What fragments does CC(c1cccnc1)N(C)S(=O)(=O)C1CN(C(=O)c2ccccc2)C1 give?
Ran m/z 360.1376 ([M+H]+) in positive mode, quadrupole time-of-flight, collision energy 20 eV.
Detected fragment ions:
Intermediate [5–30 %]	105.0339 [C7H5O+]
Dominant [> 30 %]	106.0654 [C7H8N+], 255.0803 [C11H15N2O3S+], 360.1380 [C18H22N3O3S+]
